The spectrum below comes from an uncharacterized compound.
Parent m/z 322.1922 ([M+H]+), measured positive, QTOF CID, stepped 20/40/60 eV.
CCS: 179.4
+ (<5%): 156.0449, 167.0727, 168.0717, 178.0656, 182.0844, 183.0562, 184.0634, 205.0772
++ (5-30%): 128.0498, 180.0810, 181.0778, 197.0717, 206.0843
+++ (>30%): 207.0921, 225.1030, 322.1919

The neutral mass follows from [M+H]+ as 322.1922 - 1.0073 = 321.1849 Da.
Candidates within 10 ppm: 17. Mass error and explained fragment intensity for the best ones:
C12H25ClFN7 +1.6 ppm, 54%
C20H23N3O +2.5 ppm, 96%
C10H21F2N9O +3.8 ppm, 75%
C12H27N5O3S +4.6 ppm, 85%
C13H20FN9 +7.3 ppm, 35%
Assigned: C20H23N3O; ppm error +2.5; rings + double bonds 11.
Taking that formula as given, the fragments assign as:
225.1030 C14H13N2O+, loss of C6H11N
207.0921 C14H11N2+, loss of C6H13NO
206.0843 C14H10N2+, loss of C6H14NO
180.0810 C13H10N+, loss of C7H14N2O
128.0498 C9H6N+, loss of C11H18N2O
Final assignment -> 3-{2-azabicyclo[2.2.1]heptane-2-carbonyl}-2-(pyrrolidin-1-yl)quinoline, C20H23N3O, O=C(c1cc2ccccc2nc1N1CCCC1)N1CC2CCC1C2
